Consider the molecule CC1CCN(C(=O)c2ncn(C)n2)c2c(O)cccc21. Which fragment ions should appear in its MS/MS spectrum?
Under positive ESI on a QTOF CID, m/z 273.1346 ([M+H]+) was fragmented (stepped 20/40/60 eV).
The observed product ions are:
83.0242 16
84.0560 16 [C3H6N3+]
110.0356 100 [C4H4N3O+]
131.0500 10 [C9H7O+]
148.0767 26 [C9H10NO+]
162.0919 9 [C10H12NO+]
163.0999 15 [C8H11N4+]
190.0866 13 [C11H12NO2+]
255.1244 90 [C14H15N4O+]
273.1346 45 [C14H17N4O2+]
Collision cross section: 156.8
